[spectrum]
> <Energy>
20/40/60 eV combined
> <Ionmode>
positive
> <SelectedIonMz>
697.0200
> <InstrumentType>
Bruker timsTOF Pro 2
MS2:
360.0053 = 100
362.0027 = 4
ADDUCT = [2M+Na]+
NEUTRAL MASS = 337.0151
FORMULA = C13H11ClF3NO2S
